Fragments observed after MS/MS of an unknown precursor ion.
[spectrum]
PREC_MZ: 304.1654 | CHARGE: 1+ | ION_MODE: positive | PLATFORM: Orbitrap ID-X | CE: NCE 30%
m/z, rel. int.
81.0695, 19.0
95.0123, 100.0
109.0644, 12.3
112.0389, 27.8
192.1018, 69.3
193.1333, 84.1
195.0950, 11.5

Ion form [M+H]+; neutral M computed as 304.1654 - 1.0073 = 303.1581.
A 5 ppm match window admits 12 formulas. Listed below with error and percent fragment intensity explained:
C16H21N3O3 -0.6 ppm, 96%
C11H22ClN7O +2.3 ppm, 96%
C10H22N7O2P +2.8 ppm, 96%
C13H22FN3O4 -4.3 ppm, 75%
C9H18FN9O2 +4.5 ppm, 96%
Equal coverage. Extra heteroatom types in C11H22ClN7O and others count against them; C16H21N3O3 stands (-0.6 ppm, RDBE 8).
Observed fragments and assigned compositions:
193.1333 C11H17N2O+, loss of C5H5NO2
192.1018 C11H14NO2+, loss of C5H8N2O
112.0389 C5H6NO2+, loss of C11H16N2O
109.0644 C7H9O+, loss of C9H13N3O2
95.0123 C5H3O2+, loss of C11H19N3O
81.0695 C6H9+, loss of C10H13N3O3
Fragment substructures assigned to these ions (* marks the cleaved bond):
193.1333 *C1(c2nc(C(C)C)no2)CCCCC1
192.1018 *C1(NC(=O)c2ccoc2)CCCCC1
112.0389 *NC(=O)c1ccoc1
95.0123 *C(=O)c1ccoc1
Which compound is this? N-{1-[3-(PROPAN-2-YL)-1,2,4-OXADIAZOL-5-YL]CYCLOHEXYL}FURAN-3-CARBOXAMIDE, C16H21N3O3, SMILES CC(C)c1noc(C2(NC(=O)c3ccoc3)CCCCC2)n1.
